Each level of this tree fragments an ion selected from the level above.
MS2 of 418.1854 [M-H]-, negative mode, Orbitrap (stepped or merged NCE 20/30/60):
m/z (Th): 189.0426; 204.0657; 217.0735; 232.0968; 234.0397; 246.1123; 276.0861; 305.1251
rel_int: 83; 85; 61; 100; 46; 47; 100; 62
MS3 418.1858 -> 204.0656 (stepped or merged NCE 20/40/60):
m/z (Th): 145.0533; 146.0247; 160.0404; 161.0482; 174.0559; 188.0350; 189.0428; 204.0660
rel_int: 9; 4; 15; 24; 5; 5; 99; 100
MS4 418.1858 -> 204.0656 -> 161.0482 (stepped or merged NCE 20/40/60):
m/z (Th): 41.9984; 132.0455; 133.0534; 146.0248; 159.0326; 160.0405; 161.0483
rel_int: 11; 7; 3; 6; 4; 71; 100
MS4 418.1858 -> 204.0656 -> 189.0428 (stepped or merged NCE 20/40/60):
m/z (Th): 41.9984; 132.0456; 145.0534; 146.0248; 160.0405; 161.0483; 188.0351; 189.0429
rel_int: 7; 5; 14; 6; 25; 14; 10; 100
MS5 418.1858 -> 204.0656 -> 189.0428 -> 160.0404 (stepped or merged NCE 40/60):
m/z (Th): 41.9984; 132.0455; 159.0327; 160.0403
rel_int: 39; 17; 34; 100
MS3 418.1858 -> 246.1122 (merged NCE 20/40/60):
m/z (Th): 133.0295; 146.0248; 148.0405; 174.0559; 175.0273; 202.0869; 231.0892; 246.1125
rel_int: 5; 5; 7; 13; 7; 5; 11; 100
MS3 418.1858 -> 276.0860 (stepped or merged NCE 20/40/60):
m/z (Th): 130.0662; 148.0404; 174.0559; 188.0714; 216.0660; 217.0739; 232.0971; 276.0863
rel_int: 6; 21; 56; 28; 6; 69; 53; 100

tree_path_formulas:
C22H28NO7- -(C11H18O4)-> C11H10NO3- -(C2H3O)-> C9H7NO2-
C22H28NO7- -(C11H18O4)-> C11H10NO3- -(CH3)-> C10H7NO3- -(CHO)-> C9H6NO2-
C22H28NO7- -(C8H12O4)-> C14H16NO3-
C22H28NO7- -(C8H14O2)-> C14H14NO5-
What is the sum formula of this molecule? C22H29NO7. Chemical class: Amino acids, peptides, and analogues. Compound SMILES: CCC(C)C(C(=O)O)N1Cc2c(OCC=C(C)C)c(C)c(OC)c(C(=O)O)c2C1=O.
